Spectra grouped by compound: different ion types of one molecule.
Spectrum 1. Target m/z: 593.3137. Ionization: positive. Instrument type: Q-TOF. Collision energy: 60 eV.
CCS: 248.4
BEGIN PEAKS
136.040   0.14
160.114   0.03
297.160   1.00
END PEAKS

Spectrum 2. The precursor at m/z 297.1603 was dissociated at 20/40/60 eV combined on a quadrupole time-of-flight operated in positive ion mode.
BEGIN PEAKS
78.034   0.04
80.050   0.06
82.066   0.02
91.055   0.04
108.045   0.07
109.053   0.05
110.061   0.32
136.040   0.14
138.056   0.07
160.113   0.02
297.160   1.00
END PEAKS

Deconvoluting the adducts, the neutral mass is 296.1532 from 593.3137 as [2M+H]+, 296.1530 from 297.1603 as [M+H]+.
1. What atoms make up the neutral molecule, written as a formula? C18H20N2O2
2. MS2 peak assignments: from the [2M+H]+ precursor, 297.160 C18H21N2O2+, 136.040 C7H6NO2+
3. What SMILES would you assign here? c1cn(C)c(=O)cc1C(=O)N1CCC(c2ccccc2)CC1
